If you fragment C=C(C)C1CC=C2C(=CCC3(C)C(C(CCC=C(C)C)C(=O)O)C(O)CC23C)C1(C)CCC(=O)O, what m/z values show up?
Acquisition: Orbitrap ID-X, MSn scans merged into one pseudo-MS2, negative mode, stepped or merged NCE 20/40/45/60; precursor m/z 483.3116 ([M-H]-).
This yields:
71.013 [0.06]
73.029 [0.05]
211.148 [0.09]
213.127 [0.03]
409.274 [1.00]
411.290 [0.07]
483.312 [0.85]
